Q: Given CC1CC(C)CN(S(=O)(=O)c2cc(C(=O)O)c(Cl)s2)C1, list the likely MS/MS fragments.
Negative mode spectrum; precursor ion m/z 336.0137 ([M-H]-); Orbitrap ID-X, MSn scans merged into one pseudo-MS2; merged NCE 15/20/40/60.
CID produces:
high [30-100%] at m/z 79.9723 [C4S-] / 114.9409 [C4ClS-] / 256.0459 [C11H14NO2S2-].
mid [5-30%] at m/z 63.9620 [O2S-] / 64.9698 [HO2S-] / 80.9801 [C4HS-] / 176.0741 [C7H14NO2S-] / 192.0844 / 228.0606 / 292.0219 [C11H15ClNO2S2-].
low [0-5%] at m/z 135.0144.
